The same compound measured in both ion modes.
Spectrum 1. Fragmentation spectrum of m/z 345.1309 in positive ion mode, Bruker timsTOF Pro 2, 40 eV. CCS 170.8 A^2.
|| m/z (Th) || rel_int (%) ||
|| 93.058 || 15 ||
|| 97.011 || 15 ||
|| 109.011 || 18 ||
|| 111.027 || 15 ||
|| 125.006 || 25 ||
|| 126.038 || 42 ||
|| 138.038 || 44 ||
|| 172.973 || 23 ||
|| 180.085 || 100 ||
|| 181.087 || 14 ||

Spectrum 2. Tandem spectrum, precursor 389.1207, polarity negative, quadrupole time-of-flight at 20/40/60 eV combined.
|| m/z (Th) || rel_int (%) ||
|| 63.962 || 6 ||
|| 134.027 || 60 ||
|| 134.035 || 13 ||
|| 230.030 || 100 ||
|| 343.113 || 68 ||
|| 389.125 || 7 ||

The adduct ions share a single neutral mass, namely 344.1236 from 345.1309 as [M+H]+, 344.1225 from 389.1207 as [M+HCOO]-.
From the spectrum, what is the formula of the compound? C15H24N2O3S2
Fragment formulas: from the [M+HCOO]- precursor, 343.113 C15H23N2O3S2-; 230.030 C9H12NO2S2-; 134.027 C4H8NO2S-; 63.962 O2S-
What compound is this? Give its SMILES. CC1CN(S(=O)(=O)c2ccc(CCNC(=O)C(C)(C)C)s2)C1
Putative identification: 2,2-dimethyl-N-(2-{5-[(3-methylazetidin-1-yl)sulfonyl]thiophen-2-yl}ethyl)propanamide
